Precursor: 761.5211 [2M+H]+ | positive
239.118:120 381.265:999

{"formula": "C23H32N4O", "precursor_ion": "C46H65N8O2+", "smiles": "CCN(CC)C1CCN(C(=O)c2cnn(C3CCCC3)c2-c2ccccc2)C1", "instrument": "Bruker timsTOF Pro 2", "collision_energy": "40 eV", "ccs": "282.7"}
